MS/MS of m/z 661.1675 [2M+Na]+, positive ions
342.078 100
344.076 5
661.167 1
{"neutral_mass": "319.0888", "formula": "C16H15ClFN3O", "precursor_ion": "C32H30Cl2F2N6NaO2+", "instrument": "Bruker timsTOF Pro 2", "collision_energy": "20 eV", "ccs": "251.6"}
